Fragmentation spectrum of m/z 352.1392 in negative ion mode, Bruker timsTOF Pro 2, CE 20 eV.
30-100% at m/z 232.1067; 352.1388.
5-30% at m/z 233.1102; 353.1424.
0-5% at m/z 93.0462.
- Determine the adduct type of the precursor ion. [M-H]-
- Composition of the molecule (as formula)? C16H18F3N5O
- Fragment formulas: 232.1067 C10H13F3N3-, 93.0462 C5H5N2-
- SMILES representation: CN(CC1CCc2nc(C(F)(F)F)cn2C1)C(=O)Nc1cccnc1
